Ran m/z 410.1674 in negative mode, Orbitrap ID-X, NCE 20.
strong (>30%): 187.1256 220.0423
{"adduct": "[M+Cl]-", "candidate_formulas": "C20H29N3O2S (-0.1 ppm), C17H33ClF3NS (+1.5 ppm), C21H30NO3P (+4.4 ppm); 32 CHNOPSFCl formulas within 5 ppm", "formula": "C20H29N3O2S", "smiles": "CCCCN=C1SC(CC(=O)Nc2cccc(C)c2)C(=O)N1CCCC"}
